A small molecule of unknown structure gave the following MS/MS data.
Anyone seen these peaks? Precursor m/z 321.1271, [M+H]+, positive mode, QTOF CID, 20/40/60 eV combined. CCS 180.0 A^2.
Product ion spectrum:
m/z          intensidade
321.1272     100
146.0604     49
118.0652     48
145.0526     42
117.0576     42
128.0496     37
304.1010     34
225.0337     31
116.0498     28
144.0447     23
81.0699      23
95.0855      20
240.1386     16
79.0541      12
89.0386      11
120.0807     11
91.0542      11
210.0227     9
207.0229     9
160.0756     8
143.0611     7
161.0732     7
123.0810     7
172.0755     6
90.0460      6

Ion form [M+H]+; neutral M computed as 321.1271 - 1.0073 = 320.1198.
10 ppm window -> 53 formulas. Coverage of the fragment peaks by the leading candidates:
C14H14F2N6O +0.3 ppm, 95%
C16H20N2O3S +1.1 ppm, 100%
C16H18ClFN4 -1.8 ppm, 95%
The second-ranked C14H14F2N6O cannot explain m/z 240.1386, whereas C16H20N2O3S assigns it as C16H18NO+.
C16H20N2O3S explains the most fragment signal, so it is taken as the formula (+1.1 ppm, 8 rings plus double bonds).
Fragments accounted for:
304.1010 C16H18NO3S+, loss of ammonia (H3N)
225.0337 C9H9N2O3S+, loss of C7H12
146.0604 C9H8NO+, loss of C7H13NO2S
145.0526 C9H7NO+, loss of C7H14NO2S
128.0496 C9H6N+, loss of C7H15NO3S
118.0652 C8H8N+, loss of C8H13NO3S
117.0576 C8H7N+, loss of C8H14NO3S
Record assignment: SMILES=NS(=O)(=O)c1ccc2c(c1)N(C(=O)CC1=CCCCC1)CC2; formula=C16H20N2O3S
